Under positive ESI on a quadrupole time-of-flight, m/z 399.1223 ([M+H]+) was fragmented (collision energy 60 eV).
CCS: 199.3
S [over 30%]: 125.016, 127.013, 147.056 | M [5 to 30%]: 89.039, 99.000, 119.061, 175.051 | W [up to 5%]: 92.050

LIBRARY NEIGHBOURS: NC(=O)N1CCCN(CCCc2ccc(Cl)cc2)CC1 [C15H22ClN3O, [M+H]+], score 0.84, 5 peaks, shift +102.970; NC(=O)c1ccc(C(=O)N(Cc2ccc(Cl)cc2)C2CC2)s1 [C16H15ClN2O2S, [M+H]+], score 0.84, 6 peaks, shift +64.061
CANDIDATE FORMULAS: C20H19ClN4O3 (+1.1 ppm), C10H16F6N6O4 (+3.3 ppm), C10H26Cl2FN6O3P (-3.7 ppm), C11H24ClN8O2PS (-4.7 ppm), C12H20F2N6O5S (-8.5 ppm); 186 CHNOPSFCl formulas within 10 ppm
FORMULA: C20H19ClN4O3
FRAGMENTS: 175.051 C9H7N2O2+; 147.056 C8H7N2O+; 125.016 C7H6Cl+; 119.061 C7H7N2+; 89.039 C7H5+
DIAGNOSTIC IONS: 125.016 = chlorobenzyl
SMILES: Cn1c(=O)[nH]c2ccc(C(=O)N3CCN(Cc4ccc(Cl)cc4)C(=O)C3)cc21
